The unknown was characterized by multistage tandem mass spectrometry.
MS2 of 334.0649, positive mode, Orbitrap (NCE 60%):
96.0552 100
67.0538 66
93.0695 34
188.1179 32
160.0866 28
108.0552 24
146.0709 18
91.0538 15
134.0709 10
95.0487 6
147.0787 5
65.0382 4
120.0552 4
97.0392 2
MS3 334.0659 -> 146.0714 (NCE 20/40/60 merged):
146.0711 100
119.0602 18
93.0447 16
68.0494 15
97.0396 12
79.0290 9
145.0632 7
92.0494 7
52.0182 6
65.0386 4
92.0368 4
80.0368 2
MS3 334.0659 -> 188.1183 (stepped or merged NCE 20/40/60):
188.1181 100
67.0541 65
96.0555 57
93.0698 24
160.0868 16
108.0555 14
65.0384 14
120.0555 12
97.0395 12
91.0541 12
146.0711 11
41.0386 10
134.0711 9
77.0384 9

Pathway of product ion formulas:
C14H17BrN5+ -(C6H9BrN2)-> C8H8N3+
C14H17BrN5+ -(C3H3BrN2)-> C11H14N3+
{"adduct": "[M+H]+", "formula": "C14H16BrN5", "smiles": "Brc1cnn(C2CC3CCC(C2)N3c2ncccn2)c1"}
